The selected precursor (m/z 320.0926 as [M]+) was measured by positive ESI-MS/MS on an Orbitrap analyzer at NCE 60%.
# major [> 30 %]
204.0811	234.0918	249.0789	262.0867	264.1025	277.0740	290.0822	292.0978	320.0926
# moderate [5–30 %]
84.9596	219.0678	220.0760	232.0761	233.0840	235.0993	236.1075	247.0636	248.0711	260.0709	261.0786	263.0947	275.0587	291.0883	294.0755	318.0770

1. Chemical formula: C19H14NO4+
2. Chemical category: Alkaloids and derivatives > Protoberberine alkaloids and derivatives
3. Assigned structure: c1c2c(cc3c1OCO3)-c1cc3ccc4c(c3c[n+]1CC2)OCO4
4. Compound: Coptisine
